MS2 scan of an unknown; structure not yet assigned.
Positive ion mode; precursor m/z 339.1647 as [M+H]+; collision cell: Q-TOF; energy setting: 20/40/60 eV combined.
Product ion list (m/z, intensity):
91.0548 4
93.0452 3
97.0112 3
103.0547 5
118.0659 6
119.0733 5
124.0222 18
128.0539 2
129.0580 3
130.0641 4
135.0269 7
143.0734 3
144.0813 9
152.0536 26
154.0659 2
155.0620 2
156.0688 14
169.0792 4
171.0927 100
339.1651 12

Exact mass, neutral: 338.1565. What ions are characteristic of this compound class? 91.0548 = benzyl/tropylium. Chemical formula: C19H22N4S. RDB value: 11. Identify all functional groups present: secondary amine, benzene ring, pyrazole, thiazole. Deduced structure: CC(NCc1cnc(C2CCC2)s1)c1ccccc1-n1cccn1.
